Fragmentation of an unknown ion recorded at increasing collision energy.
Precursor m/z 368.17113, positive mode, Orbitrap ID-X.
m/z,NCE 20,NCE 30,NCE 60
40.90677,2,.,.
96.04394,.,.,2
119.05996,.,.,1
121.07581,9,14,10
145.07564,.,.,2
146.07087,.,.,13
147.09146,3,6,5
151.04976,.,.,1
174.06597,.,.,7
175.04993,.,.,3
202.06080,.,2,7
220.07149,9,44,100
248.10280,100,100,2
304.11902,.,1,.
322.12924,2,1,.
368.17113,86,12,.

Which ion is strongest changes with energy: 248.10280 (C12H14N3O3+) at the low end, 220.07149 (C10H10N3O3+) at the high end.
1. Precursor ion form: [M+H]+
2. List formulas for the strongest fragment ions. 248.10280 C12H14N3O3+, 220.07149 C10H10N3O3+, 146.07087 C8H8N3+, 121.07581 C7H9N2+
3. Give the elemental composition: C19H21N5O3
4. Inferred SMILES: CCOC(=O)c1c(C)oc2ncnc(N3CCN(c4ccccn4)CC3)c12
5. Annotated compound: ETHYL 6-METHYL-4-[4-(PYRIDIN-2-YL)PIPERAZIN-1-YL]FURO[2,3-D]PYRIMIDINE-5-CARBOXYLATE
